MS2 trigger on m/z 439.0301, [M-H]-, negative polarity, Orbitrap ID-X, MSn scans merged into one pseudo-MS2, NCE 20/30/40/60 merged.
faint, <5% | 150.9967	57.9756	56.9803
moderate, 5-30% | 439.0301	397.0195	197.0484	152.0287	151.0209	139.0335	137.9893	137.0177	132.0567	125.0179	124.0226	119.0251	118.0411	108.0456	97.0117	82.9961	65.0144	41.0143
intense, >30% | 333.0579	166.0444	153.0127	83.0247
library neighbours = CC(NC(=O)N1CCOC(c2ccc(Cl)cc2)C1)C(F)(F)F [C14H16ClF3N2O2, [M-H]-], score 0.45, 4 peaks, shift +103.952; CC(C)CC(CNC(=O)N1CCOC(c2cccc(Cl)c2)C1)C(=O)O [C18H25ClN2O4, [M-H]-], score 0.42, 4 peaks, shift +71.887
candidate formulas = C17H17ClN4O4S2 (-1.4 ppm), C20H16ClF2O5P (-4.1 ppm), C13H10FN8O7P (-4.6 ppm), C12H18Cl2F3N4O4P (-4.8 ppm); 189 CHNOPSFCl formulas within 5 ppm
formula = C17H17ClN4O4S2
fragments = 397.0195 C15H14ClN4O3S2-, 197.0484 C9H10ClN2O-, 139.0335 C6H7N2S-, 137.0177 C6H5N2S-, 97.0117 C5H5S-, 83.0247 C3H3N2O-, 65.0144 C3HN2-, 41.0143 CHN2-
groups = amide; sulfonamide; benzene ring; thiophene; aryl chloride
smiles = Cc1nc(-c2cc(S(=O)(=O)NCC(=O)NCc3ccccc3Cl)c(C)s2)no1
name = N-[(2-CHLOROPHENYL)METHYL]-2-[2-METHYL-5-(5-METHYL-1,2,4-OXADIAZOL-3-YL)THIOPHENE-3-SULFONAMIDO]ACETAMIDE
